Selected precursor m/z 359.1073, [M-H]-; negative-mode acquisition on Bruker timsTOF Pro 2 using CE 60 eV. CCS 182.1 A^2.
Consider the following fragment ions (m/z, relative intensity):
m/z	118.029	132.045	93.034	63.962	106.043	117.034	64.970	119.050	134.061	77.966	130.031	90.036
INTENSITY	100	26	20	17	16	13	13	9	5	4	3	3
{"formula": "C18H20N2O4S", "name": "1-(1,2-benzoxazol-3-yl)-N-[1-(3-ethoxyphenyl)ethyl]methanesulfonamide", "smiles": "S(=O)(=O)(Cc1noc2ccccc12)NC(C)c1cccc(OCC)c1"}
